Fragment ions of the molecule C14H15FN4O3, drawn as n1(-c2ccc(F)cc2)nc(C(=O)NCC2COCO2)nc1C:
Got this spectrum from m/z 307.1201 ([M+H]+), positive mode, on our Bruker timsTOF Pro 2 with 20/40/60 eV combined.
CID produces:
    83.0293;216
    95.0293;151 = C6H4F+
    135.0360;480
    204.0576;999 = C10H7FN3O+
    221.0837;79 = C10H10FN4O+
    222.0702;82
    277.1103;359 = C13H14FN4O2+
    307.1206;299 = C14H16FN4O3+
